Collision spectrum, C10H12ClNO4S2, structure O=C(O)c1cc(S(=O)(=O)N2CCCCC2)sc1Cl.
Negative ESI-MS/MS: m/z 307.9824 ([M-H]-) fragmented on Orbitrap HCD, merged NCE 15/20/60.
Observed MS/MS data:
strong (>30%): 114.9410 263.9914
medium (5-30%): 63.9622 64.9701 148.0434 200.0296 228.0148
